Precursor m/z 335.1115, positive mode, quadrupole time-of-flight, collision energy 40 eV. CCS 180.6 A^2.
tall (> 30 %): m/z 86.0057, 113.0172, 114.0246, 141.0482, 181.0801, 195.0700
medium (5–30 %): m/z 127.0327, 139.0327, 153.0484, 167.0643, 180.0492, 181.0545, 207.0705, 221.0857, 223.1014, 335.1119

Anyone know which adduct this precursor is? [M+H]+. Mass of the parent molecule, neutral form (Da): 334.1034. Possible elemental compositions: C14H18N6S2 (+2.4 ppm), C10H15F5N4O3 (-6.6 ppm), C18H16F2O4 (+7.7 ppm); 83 CHNOPSFCl formulas within 10 ppm. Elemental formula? C14H18N6S2. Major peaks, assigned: 223.1014 C10H15N4S+, 195.0700 C8H11N4S+, 181.0801 C9H13N2S+, 153.0484 C7H9N2S+, 141.0482 C6H9N2S+, 114.0246 C4H6N2S+, 113.0172 C4H5N2S+, 86.0057 C3H4NS+. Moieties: piperazine; imidazole; thiazole. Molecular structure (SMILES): Cc1csc(N2CCN(c3nn4cc(C)nc4s3)CC2C)n1.
